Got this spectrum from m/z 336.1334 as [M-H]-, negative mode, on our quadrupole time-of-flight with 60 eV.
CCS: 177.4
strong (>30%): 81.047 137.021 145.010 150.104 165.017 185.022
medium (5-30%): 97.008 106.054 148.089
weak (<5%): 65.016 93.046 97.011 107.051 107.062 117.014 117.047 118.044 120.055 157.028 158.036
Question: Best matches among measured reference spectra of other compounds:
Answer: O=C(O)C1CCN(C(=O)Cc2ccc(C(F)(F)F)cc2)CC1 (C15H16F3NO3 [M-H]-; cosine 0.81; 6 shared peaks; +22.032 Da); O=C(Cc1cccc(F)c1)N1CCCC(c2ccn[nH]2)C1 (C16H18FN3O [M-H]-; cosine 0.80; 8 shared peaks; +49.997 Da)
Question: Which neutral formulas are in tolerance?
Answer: C17H18F3N3O (+1.4 ppm), C10H15F4N9 (+6.0 ppm), C12H24F4NO3P (-6.9 ppm); 49 CHNOPSFCl formulas within 10 ppm
Question: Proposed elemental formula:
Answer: C17H18F3N3O
Question: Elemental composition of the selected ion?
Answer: C17H17F3N3O-
Question: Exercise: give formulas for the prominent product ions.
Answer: 185.022 C9H4F3O-; 165.017 C9H3F2O-; 150.104 C8H12N3-; 145.010 C9H2FO-; 137.021 C8H3F2-
Question: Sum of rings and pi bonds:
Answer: 9
Question: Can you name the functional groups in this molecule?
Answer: amide; benzene ring; piperidine; pyrazole; trifluoromethyl
Question: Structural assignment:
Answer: O=C(Cc1ccc(C(F)(F)F)cc1)N1CCCC(c2ccn[nH]2)C1
